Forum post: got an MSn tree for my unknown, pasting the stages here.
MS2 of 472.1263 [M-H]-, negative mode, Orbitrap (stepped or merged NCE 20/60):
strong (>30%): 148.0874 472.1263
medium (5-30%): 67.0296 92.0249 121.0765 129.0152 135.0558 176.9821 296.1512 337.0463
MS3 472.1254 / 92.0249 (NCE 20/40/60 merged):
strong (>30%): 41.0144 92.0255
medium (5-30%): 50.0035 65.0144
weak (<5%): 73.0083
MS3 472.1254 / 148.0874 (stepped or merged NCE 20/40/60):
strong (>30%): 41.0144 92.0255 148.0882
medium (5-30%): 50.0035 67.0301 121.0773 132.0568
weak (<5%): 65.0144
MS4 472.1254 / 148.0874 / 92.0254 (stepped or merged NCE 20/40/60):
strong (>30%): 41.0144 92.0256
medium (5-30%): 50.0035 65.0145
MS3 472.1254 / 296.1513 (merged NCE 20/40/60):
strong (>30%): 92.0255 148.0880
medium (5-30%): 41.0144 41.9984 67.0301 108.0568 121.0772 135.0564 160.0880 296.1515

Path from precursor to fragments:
C22H20F2N5O3S-, minus C18H18F2N2O3S gives C4H2N3-
C22H20F2N5O3S-, minus C14H10F2N2O3S gives C8H10N3-, minus C4H8 gives C4H2N3-
C22H20F2N5O3S-, minus C6H2F2O2S gives C16H18N5O-
From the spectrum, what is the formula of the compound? C22H21F2N5O3S. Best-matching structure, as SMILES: c1c(NS(=O)(=O)c2ccc(F)c(F)c2)cccc1C(=O)N1CCCC(c2ccnc(N)n2)C1.
